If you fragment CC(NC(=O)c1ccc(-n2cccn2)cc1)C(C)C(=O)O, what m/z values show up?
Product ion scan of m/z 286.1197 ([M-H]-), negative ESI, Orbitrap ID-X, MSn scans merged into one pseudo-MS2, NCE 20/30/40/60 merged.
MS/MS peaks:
41.9982 738
67.0301 38
73.0290 66
143.0613 23
186.0667 944
212.0827 21
286.1191 999
